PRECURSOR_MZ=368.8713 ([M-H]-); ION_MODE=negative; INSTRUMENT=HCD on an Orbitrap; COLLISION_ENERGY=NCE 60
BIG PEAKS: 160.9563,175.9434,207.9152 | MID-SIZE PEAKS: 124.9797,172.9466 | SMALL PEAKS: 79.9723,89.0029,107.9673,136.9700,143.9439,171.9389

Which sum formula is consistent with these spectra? C12H6Cl4O3S
Identified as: Bithionoloxide
Enter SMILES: [O-][S+](c1cc(Cl)cc(Cl)c1O)c1cc(Cl)cc(Cl)c1O
